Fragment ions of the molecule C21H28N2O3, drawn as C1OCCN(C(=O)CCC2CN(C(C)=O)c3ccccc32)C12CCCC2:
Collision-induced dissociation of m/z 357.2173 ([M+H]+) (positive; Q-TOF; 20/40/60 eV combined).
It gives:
Dominant [over 30%]: m/z 130.0657 [C9H8N+] 259.1447 [C15H19N2O2+]
Intermediate [5 to 30%]: m/z 277.1552 [C15H21N2O3+] 174.0920 [C11H12NO+] 172.0765 [C11H10NO+] 142.1232 [C8H16NO+] 357.2169 [C21H29N2O3+] 132.0803 [C9H10N+]
Minor [up to 5%]: m/z 216.1023 [C13H14NO2+] 81.0699 [C6H9+] 235.1445 [C13H19N2O2+] 217.1342 [C13H17N2O+]
Collision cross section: 181.7
